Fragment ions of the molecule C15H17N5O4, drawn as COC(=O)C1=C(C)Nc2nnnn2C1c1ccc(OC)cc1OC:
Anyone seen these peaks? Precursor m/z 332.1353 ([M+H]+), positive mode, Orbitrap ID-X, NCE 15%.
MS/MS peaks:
**w (0-5%)** 290.115 229.098 214.074 203.082 181.086 166.061 164.071 139.075
**m (5-30%)** 332.136 304.130 300.110 262.108 257.080 247.097 194.067 191.081 182.081
**s (30-100%)** 272.104 244.108 230.082
